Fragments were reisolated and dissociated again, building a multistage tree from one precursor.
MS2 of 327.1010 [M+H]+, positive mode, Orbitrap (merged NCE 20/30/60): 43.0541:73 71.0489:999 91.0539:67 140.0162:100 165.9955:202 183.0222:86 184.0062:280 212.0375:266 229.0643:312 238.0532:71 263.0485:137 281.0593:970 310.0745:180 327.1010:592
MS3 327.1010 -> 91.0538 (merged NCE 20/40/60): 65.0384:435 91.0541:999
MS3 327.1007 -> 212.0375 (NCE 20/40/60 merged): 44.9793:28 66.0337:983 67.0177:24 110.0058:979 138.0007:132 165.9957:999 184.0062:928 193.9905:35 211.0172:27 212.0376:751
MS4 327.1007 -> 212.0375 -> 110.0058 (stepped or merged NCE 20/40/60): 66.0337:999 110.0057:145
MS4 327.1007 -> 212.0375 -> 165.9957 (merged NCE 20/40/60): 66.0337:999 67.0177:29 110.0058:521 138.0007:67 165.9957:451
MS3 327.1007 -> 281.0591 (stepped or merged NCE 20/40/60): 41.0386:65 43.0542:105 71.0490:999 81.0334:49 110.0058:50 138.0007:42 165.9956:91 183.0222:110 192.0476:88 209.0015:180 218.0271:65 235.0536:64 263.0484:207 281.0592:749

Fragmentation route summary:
C14H19N2O5S+ -(C5H9NO2)-> C9H10NO3S+ -(C4H6O3)-> C5H4NS+
C14H19N2O5S+ -(C5H9NO2)-> C9H10NO3S+ -(C2H6O)-> C7H4NO2S+
C14H19N2O5S+ -(C2H6O)-> C12H13N2O4S+
{"formula": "C14H18N2O5S", "smiles": "c1(C(N)=O)c(NC(=O)C2CCCO2)sc(C(=O)OCC)c1C"}
